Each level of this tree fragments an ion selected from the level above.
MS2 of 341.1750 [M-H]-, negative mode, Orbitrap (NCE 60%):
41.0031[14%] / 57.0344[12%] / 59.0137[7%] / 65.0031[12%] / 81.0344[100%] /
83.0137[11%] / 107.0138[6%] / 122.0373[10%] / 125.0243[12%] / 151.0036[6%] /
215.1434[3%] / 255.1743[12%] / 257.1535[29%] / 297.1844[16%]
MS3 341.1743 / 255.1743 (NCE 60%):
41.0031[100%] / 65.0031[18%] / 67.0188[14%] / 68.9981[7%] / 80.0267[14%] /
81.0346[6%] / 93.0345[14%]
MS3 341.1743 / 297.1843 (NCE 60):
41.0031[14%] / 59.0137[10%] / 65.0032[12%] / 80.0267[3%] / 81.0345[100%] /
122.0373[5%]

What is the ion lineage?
C21H25O4-, minus CO2 gives C20H25O2-
Formula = C21H26O4
Smiles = O=C(CCCCCCCCc1ccccc1)c1c(O)cc(O)cc1O
Name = 9-phenyl-1-(2,4,6-trihydroxyphenyl)nonan-1-one
